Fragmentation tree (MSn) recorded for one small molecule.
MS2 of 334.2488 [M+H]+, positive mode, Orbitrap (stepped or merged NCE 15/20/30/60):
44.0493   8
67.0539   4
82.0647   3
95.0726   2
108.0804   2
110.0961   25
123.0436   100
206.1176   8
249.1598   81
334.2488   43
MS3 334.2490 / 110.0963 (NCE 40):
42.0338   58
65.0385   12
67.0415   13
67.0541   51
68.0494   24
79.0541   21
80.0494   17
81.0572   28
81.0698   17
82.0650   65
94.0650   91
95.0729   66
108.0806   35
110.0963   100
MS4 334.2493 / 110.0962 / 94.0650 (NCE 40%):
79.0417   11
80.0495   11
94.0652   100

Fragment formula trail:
C19H32N3O2+, minus C12H20N2O2 gives C7H12N+, minus CH4 gives C6H8N+
1. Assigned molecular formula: C19H31N3O2
2. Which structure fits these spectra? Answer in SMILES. Cc1cc(C)c(C(=O)NCC2(N3CCCCC3)CCN(C)CC2)o1
